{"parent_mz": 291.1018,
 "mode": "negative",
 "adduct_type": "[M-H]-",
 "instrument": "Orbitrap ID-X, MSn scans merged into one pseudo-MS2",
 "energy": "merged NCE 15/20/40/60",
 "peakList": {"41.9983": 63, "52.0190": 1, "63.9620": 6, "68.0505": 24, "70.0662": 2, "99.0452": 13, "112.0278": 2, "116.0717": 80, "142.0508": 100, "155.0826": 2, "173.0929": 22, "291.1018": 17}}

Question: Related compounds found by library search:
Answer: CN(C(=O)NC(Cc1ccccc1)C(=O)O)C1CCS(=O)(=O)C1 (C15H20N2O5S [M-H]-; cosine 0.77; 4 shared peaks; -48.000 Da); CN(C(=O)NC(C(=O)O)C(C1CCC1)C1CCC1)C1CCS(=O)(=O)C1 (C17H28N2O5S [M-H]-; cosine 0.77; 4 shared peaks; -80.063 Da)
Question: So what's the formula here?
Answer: C11H20N2O5S
Question: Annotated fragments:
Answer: 142.0508 C6H8NO3-; 116.0717 C5H10NO2-; 41.9983 CNO-
Question: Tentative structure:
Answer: CC(C)C(NC(=O)N(C)C1CCS(=O)(=O)C1)C(=O)O
